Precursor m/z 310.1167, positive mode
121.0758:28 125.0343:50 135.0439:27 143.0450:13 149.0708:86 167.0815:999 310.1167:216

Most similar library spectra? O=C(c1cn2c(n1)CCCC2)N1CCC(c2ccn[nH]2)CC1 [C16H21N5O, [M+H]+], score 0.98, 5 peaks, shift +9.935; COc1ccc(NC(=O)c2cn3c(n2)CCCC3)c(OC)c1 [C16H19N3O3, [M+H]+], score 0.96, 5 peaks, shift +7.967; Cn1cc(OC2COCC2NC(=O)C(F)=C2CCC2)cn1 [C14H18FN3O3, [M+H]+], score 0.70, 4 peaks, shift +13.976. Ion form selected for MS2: [M+H]+. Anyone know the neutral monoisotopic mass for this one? 309.1089. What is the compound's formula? C15H14F3N3O. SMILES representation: O=C(Nc1ccc(C(F)(F)F)cc1)c1cn2c(n1)CCCC2. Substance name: N-[4-(TRIFLUOROMETHYL)PHENYL]-5H,6H,7H,8H-IMIDAZO[1,2-A]PYRIDINE-2-CARBOXAMIDE. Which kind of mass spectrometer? Orbitrap ID-X. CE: stepped or merged NCE 20/30/60.
